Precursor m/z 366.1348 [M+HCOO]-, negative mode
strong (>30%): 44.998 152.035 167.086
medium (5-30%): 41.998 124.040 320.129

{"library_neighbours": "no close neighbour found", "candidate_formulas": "C20H19NO3 (+0.3 ppm), C12H20F5NO3 (+0.8 ppm), C15H20ClN5O (+3.0 ppm), C14H20N5O2P (+3.5 ppm), C15H28ClNS2 (+4.4 ppm); 20 CHNOPSFCl formulas within 5 ppm", "formula": "C20H19NO3", "precursor_ion": "C21H20NO5-", "neutral_losses": "CH2O2 (formic acid from the adduct) to 320.129", "diagnostic_ions": "41.998 = cyanate", "smiles": "O=C(Cc1ccc(-c2ccccc2)cc1)NCC(O)c1ccoc1", "instrument": "Orbitrap ID-X, MSn scans merged into one pseudo-MS2", "collision_energy": "NCE 15/20/40/60 merged"}
